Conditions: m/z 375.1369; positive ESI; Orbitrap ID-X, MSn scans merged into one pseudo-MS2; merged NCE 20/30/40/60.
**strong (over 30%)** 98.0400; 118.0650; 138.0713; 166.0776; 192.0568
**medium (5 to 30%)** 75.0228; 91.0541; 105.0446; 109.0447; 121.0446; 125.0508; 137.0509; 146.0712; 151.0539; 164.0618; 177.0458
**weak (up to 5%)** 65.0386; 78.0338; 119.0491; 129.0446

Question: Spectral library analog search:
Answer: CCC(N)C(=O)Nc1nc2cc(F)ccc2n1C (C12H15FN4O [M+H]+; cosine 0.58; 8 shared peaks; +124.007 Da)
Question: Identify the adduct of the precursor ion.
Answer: [M+H]+
Question: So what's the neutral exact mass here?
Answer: 374.1303
Question: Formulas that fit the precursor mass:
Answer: C22H19ClN4 (-0.5 ppm), C16H26ClF3O2S (+0.6 ppm), C17H16F2N6O2 (-1.8 ppm), C16H20F2N2O6 (+1.8 ppm), C10H21F2N6O5P (+4.6 ppm); 60 CHNOPSFCl formulas within 5 ppm
Question: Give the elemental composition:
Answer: C17H16F2N6O2
Question: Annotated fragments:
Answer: 138.0713 C8H9FN+, 125.0508 C6H6FN2+, 118.0650 C8H8N+
Question: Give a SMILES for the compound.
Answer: Cc1nnnn1-c1cc(NC(=O)NCC(O)c2ccc(F)cc2)ccc1F
